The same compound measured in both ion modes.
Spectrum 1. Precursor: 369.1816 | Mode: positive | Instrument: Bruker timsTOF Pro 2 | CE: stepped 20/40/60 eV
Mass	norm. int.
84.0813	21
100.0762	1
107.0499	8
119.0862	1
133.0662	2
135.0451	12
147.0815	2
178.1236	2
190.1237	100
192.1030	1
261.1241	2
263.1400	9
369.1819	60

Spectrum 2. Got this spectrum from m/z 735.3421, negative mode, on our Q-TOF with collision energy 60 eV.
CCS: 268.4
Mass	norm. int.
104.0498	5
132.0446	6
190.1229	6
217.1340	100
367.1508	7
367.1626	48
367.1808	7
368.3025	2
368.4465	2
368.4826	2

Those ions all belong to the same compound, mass 368.1743 from 369.1816 as [M+H]+, 368.1747 from 735.3421 as [2M-H]-.
formula	C21H24N2O4
fragments	from the [M+H]+ precursor, 263.1400 C14H19N2O3+; 190.1237 C12H16NO+; 135.0451 C8H7O2+; 107.0499 C7H7O+; 84.0813 C5H10N+
smiles	CC1CN(C(C)C(=O)NCc2ccc(C(=O)O)cc2)Cc2ccccc2O1
